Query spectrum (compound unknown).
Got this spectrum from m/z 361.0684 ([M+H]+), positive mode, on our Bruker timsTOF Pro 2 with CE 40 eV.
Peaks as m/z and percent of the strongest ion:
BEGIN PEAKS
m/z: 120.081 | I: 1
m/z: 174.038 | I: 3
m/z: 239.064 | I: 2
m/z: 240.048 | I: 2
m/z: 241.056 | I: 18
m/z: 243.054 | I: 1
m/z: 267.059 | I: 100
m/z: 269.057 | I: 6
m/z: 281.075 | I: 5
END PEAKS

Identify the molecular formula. C17H16N2O3S2. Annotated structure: c1cc(-c2csc(-c3ccco3)n2)cc2c1N(S(C)(=O)=O)C(C)C2.
